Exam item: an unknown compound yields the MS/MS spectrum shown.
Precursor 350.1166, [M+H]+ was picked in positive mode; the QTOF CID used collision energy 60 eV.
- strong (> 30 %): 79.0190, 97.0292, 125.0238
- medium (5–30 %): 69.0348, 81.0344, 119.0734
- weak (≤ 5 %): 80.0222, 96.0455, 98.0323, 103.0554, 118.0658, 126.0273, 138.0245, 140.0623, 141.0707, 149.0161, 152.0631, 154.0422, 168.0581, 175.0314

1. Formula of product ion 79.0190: C5H3O+
2. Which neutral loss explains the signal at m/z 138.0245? C10H14NO4
3. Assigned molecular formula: C18H20ClNO4
4. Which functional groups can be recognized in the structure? carboxylic acid, tertiary amine, benzene ring, morpholine, furan, aryl chloride
5. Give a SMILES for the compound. CC1(C)COC(c2cccc(Cl)c2)CN1Cc1ccc(C(=O)O)o1
